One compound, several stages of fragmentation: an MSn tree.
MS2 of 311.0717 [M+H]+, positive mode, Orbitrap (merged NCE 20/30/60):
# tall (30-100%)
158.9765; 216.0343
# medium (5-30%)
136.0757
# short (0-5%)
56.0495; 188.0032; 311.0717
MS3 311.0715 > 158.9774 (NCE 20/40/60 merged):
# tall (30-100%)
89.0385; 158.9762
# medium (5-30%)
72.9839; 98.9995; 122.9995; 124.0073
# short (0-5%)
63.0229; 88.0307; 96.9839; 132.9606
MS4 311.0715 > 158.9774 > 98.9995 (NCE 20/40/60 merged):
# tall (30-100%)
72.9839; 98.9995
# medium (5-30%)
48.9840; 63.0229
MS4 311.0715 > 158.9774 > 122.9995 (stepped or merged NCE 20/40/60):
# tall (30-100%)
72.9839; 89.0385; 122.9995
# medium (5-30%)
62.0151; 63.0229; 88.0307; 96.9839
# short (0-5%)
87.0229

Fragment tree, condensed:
C15H17Cl2N2O+ -(C8H12N2O)-> C7H5Cl2+ -(C2HCl)-> C5H4Cl+
C15H17Cl2N2O+ -(C8H12N2O)-> C7H5Cl2+ -(ClH)-> C7H4Cl+
FORMULA	C15H16Cl2N2O
SMILES	n1ccccc1OCCCNCc1cccc(Cl)c1Cl
